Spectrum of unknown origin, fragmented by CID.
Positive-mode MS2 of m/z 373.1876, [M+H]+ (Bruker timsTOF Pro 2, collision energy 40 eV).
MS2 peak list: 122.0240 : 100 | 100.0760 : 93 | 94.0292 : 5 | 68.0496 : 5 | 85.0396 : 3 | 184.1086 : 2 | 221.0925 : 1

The [M+H]+ assignment implies a neutral mass of 373.1876 - 1.0073 = 372.1803 Da.
Got 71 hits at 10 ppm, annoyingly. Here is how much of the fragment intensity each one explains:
C12H24N10O2S -0.3 ppm, 100%
C19H24N4O4 +1.5 ppm, 100%
C16H25FN4O5 -1.5 ppm, 100%
Result: C19H24N4O4 (+1.5 ppm, RDBE 10). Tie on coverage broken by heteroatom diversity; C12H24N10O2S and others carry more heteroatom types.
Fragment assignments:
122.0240 C6H4NO2+, loss of C13H21N3O2
100.0760 C5H10NO+, loss of C14H15N3O3
94.0292 C5H4NO+, loss of C14H21N3O3
68.0496 C4H6N+, loss of C15H19N3O4
Q: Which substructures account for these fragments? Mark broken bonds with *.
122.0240 *Oc1ccc(C(*)=O)cn1
100.0760 *C1CC(OC)CN1*
94.0292 *Oc1ccc(*)cn1
Candidate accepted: COC1CC(c2nnc(C)o2)N(C(=O)c2ccc(OC3CCCC3)nc2)C1, C19H24N4O4.
